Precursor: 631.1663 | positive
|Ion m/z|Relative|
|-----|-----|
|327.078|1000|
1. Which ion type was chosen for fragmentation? [2M+Na]+
2. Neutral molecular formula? C15H16N2O3S
3. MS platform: Bruker timsTOF Pro 2
4. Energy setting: stepped 20/40/60 eV
5. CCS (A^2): 248.5
